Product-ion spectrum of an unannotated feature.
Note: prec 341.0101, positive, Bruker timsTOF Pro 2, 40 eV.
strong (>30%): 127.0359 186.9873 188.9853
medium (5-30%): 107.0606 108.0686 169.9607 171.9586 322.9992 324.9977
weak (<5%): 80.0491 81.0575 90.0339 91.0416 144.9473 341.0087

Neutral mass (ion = [M+H]+): 341.0101 - 1.0073 = 340.0028 Da.
Allowing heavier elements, C14H11BrF2N2O fits at +1.6 ppm (RDBE 9).
Interpreting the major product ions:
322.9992 C14H10BrF2N2+, loss of water (H2O)
127.0359 C7H5F2+, loss of C7H7BrN2O
108.0686 C6H8N2+, loss of C8H4BrF2O
107.0606 C6H7N2+, loss of C8H5BrF2O
Pieces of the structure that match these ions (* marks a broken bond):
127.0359 *Cc1cccc(F)c1F
108.0686 *Nc1ncc(C)cc1*
107.0606 *Nc1ncc(C)cc1*
All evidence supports C14H11BrF2N2O with the connectivity Cc1cnc(NC(=O)Cc2cccc(F)c2F)c(Br)c1.
